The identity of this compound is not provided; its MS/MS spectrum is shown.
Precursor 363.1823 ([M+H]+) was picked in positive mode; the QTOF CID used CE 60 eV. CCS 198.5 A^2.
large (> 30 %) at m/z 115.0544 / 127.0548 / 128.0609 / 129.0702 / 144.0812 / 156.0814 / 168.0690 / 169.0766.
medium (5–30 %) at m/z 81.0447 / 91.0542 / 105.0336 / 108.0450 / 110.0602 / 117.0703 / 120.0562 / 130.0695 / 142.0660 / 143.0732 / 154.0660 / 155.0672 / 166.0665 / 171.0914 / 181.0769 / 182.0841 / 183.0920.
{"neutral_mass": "362.1743", "fragments": "169.0766 C11H9N2+; 156.0814 C11H10N+; 115.0544 C9H7+", "formula": "C21H22N4O2", "rdbe": "13", "name": "N-(4-ethoxyphenyl)-4-phenyl-1H,4H,5H,6H,7H-imidazo[4,5-c]pyridine-5-carboxamide", "smiles": "c1cc(NC(=O)N2CCc3[nH]cnc3C2c2ccccc2)ccc1OCC"}
